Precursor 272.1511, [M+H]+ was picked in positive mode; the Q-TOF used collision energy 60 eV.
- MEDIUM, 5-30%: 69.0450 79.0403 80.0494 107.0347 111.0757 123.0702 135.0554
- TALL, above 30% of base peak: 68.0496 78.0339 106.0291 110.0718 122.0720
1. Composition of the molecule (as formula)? C14H17N5O
2. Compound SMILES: Cn1c(CNC(=O)c2ccncc2)nnc1C1CCC1
